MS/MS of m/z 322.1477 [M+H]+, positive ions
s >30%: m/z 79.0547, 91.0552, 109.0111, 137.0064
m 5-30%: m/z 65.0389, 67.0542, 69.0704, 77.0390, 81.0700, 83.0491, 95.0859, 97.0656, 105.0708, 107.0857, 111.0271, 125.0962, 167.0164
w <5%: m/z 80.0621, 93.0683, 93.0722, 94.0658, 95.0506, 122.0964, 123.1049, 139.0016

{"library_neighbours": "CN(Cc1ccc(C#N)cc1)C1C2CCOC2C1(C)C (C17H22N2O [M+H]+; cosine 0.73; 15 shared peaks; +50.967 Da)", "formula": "C17H23NO3S", "precursor_ion": "C17H24NO3S+", "smiles": "C1COC2C1C(N(C)C(=O)c1cc3c(s1)CCOC3)C2(C)C", "instrument": "Bruker timsTOF Pro 2", "collision_energy": "60 eV", "ccs": "177.7"}
